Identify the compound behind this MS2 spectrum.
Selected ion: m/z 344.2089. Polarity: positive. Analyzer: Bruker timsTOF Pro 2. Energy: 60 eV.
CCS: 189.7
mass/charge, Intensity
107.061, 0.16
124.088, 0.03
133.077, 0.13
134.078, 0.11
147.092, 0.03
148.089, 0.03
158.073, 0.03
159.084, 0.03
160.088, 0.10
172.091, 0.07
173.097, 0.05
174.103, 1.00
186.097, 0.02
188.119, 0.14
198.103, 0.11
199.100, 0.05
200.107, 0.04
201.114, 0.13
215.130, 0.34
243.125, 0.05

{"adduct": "[M+H]+", "neutral_mass": "343.2008", "precursor_ion": "C18H26N5O2+", "fragments": "215.130 C12H15N4+, 201.114 C11H13N4+, 188.119 C11H14N3+, 174.103 C10H12N3+, 107.061 C6H7N2+", "formula": "C18H25N5O2", "rdbe": "9", "groups": "amide; morpholine; pyrazole; pyrimidine", "smiles": "Cc1cc(C)nc(-n2nc(C)c(CC(=O)N3CCOCC3C)c2C)n1"}
